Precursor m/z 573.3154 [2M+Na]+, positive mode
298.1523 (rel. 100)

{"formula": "C15H21N3O2", "instrument": "Bruker timsTOF Pro 2", "collision_energy": "20/40/60 eV combined", "ccs": "256.3"}
